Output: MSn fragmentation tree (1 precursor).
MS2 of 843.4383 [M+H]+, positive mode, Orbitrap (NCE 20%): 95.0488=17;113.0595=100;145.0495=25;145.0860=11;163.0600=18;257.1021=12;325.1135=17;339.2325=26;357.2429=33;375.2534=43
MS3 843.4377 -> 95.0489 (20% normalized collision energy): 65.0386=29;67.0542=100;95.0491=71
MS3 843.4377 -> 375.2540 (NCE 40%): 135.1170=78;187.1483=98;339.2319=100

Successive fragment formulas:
C42H67O17+ -(C36H60O16)-> C6H7O+
C42H67O17+ -(C19H32O13)-> C23H35O4+
Q: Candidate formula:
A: C42H66O17
Q: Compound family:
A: Steroids and steroid derivatives / Steroid lactones
Q: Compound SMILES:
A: COC1CC(OC2CCC3(C)C(CCC4C3CCC3(C)C(C5=CC(=O)OC5)CCC43O)C2)OC(C)C1OC1OC(COC2OC(CO)C(O)C(O)C2O)C(O)C(O)C1O
Q: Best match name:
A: Echujin
